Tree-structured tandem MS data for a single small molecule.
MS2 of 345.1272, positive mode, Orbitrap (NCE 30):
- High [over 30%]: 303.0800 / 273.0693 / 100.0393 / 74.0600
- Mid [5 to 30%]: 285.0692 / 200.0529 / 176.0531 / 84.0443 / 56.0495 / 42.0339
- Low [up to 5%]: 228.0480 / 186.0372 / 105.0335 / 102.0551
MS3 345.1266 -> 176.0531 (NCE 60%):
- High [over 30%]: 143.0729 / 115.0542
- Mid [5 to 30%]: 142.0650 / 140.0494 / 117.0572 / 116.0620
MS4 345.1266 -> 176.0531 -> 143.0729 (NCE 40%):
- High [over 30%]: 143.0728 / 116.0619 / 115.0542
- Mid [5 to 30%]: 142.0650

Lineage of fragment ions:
C18H21N2O3S+ -(C8H11NO3)-> C10H10NS+ -(HS)-> C10H9N+
adduct	[M+H]+
formula	C18H20N2O3S
smiles	CC(C)OCC1C(=O)N(c2cccc(-c3cccs3)c2)C(=O)N1C
